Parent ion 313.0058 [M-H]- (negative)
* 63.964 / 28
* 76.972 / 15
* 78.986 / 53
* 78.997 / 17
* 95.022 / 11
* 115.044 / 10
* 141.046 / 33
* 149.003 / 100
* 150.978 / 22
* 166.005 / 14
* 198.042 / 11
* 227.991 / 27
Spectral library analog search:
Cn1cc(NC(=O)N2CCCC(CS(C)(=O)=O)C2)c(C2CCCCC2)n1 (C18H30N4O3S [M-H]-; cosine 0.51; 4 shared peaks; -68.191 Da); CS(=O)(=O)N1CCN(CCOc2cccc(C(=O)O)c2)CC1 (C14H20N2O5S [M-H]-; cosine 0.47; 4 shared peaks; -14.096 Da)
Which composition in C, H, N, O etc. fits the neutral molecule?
C12H11ClN2O4S
The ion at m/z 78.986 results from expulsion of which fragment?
C11H7ClN2O2
Inferred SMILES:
Cc1cc(C(=O)Nc2ccc(Cl)c(S(C)(=O)=O)c2)on1
Instrument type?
Bruker timsTOF Pro 2
CE:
60 eV
CCS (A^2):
169.7
